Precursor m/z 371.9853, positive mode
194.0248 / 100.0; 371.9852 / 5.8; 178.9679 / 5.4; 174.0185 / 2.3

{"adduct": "[M+H]+", "candidate_formulas": "C11H9ClF3N3O2S2 (+0.9 ppm), C10H9F3N3O3PS2 (+1.4 ppm), C13H3FN7O2PS (-2.8 ppm), C12H4F2N3O7P (+6.8 ppm), C13H6FNO9S (+8.9 ppm); 131 CHNOPSFCl formulas within 10 ppm", "formula": "C11H9ClF3N3O2S2", "groups": "amide; thiazole; trifluoromethyl; aryl chloride", "smiles": "CC(C)(NC(=O)c1snc(O)c1Cl)c1nc(C(F)(F)F)cs1", "instrument": "Bruker timsTOF Pro 2", "collision_energy": "20 eV", "ccs": "173.8"}
